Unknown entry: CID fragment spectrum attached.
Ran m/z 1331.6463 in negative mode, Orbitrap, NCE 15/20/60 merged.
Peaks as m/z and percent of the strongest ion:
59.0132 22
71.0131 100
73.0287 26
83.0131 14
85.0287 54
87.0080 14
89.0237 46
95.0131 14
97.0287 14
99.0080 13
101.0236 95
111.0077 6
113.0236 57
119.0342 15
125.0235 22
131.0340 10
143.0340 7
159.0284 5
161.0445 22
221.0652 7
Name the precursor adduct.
[M+HCOO]-
Assign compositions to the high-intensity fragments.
113.0236 C5H5O3-; 101.0236 C4H5O3-; 71.0131 C3H3O2-
m/z 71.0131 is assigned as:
C3H3O2-
The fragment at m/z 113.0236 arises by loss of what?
C56H98O28
Give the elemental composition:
C60H102O29
Please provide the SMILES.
C(CC(C)C1CCC2(C)C3CC=C4C(CCC(OC5OC(CO)C(OC6OC(CO)C(O)C(O)C6O)C(O)C5O)C4(C)C)C3(C)C(O)CC12C)C(OC1OC(COC2OC(CO)C(O)C(O)C2O)C(O)C(O)C1OC1OC(CO)C(O)C(O)C1O)C(C)(C)O
What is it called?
Isomogroside V
